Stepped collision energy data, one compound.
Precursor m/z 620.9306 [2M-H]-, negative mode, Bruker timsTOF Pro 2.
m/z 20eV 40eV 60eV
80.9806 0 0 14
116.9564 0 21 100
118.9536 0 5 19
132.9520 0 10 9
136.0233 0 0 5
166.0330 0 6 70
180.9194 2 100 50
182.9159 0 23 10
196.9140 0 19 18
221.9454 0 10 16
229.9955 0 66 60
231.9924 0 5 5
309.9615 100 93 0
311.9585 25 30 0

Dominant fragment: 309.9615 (C9H9ClNO5S2-) at low energy, 116.9564 (C4H2ClS-) at high energy.
1. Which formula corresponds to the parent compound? C9H10ClNO5S2
2. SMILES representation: O=C(O)C1COCCN1S(=O)(=O)c1ccc(Cl)s1
